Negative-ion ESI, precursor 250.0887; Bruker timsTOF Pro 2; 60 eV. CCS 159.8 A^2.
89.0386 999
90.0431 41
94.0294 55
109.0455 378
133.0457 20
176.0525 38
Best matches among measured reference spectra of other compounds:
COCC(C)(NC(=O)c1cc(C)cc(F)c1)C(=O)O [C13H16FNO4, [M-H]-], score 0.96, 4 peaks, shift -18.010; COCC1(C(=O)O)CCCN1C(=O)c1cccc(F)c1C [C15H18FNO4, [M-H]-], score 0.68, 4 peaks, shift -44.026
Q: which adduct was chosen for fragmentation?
[M-H]-
Neutral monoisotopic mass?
251.0958
Q: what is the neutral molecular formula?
C13H14FNO3
Major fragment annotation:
109.0455 C7H6F-, 94.0294 C5H4NO-, 89.0386 C7H5-
Can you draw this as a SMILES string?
c1cc(C(=O)N(CC(=O)O)C2CC2)cc(F)c1C
Substance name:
2-[N-cyclopropyl-1-(3-fluoro-4-methylphenyl)formamido]acetic acid
